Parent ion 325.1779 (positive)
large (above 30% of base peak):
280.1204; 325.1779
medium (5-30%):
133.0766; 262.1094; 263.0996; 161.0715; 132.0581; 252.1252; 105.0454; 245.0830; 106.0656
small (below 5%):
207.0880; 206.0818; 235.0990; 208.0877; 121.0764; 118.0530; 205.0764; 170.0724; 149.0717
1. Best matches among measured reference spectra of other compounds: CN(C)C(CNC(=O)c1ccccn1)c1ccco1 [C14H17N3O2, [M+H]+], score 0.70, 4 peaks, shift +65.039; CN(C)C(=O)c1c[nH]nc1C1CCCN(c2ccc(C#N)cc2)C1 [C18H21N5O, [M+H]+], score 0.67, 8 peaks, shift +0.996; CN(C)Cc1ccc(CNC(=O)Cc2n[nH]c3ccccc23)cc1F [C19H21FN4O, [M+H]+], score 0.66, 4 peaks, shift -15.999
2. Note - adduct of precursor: [M+H]+
3. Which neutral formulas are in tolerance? C14H29O6P (+1.4 ppm), C17H20N6O (+2.4 ppm), C12H20F4N6 (+6.4 ppm); 35 CHNOPSFCl formulas within 10 ppm
4. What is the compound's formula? C17H20N6O
5. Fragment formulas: 280.1204 C15H14N5O+; 262.1094 C15H12N5+; 133.0766 C8H9N2+
6. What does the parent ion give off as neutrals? C2H7N (dimethylamine or ethylamine) to 280.1204
7. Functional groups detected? amide, nitrile, pyridine, piperidine, pyrazole
8. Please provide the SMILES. C1CCC(c2n[nH]cc2C(=O)N(C)C)CN1c1cccnc1C#N
9. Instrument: Bruker timsTOF Pro 2
10. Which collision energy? 20/40/60 eV combined
11. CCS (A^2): 174.2
